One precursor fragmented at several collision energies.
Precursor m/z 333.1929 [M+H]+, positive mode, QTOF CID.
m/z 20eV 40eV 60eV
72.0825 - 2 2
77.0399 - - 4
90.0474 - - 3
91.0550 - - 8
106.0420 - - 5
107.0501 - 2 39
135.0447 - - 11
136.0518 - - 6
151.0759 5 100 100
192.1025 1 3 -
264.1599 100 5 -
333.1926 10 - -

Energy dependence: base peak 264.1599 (C15H22NO3+) at low CE -> 151.0759 (C9H11O2+) at high CE.
FRAGMENTS	264.1599 C15H22NO3+, 151.0759 C9H11O2+, 135.0447 C8H7O2+, 107.0501 C7H7O+
FORMULA	C17H24N4O3
SMILES	COc1ccc(CCC(=O)NC(C)C(C)n2cncn2)cc1OC
